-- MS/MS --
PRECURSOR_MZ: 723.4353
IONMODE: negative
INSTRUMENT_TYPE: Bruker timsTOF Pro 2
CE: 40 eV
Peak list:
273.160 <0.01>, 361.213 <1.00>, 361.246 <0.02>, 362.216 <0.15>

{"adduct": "[2M-H]-", "neutral_mass": "362.2206", "formula": "C20H30N2O4", "fragments": "361.213 C20H29N2O4-", "smiles": "CC(C)Cc1cc(C(=O)N2CCCC2C2COCCC2(C)O)cc(O)n1", "name": "4-[2-(4-hydroxy-4-methyloxan-3-yl)pyrrolidine-1-carbonyl]-6-(2-methylpropyl)pyridin-2-ol"}
